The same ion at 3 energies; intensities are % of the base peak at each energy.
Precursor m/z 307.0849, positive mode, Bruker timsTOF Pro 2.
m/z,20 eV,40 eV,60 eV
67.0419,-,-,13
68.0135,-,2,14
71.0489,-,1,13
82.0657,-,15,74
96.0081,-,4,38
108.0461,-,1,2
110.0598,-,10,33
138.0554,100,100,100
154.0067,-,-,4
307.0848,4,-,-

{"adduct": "[M+H]+", "fragments": "138.0554 C7H8NO2+, 110.0598 C6H8NO+, 96.0081 C4H2NO2+, 82.0657 C5H8N+, 68.0135 C3H2NO+, 67.0419 C4H5N+", "formula": "C15H15ClN2O3", "smiles": "CC(C)c1ocnc1C(=O)N1CCOc2c(Cl)cccc21"}
